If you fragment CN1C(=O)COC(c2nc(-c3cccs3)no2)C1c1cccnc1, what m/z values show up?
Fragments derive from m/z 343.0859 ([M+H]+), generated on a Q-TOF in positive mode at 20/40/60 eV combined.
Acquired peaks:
DOMINANT, over 30%:
92.050 [C6H6N+],133.077 [C8H9N2+],135.093 [C8H11N2+],191.082 [C10H11N2O2+],343.086 [C16H15N4O3S+]
INTERMEDIATE, 5 to 30%:
106.066 [C7H8N+],118.053 [C7H6N2+],120.045 [C7H6NO+],121.077 [C7H9N2+],125.017 [C5H5N2S+],163.087 [C9H11N2O+]
MINOR, up to 5%:
80.051 [C5H6N+],123.002 [C5H3N2S+],132.069 [C8H8N2+],161.072 [C9H9N2O+]
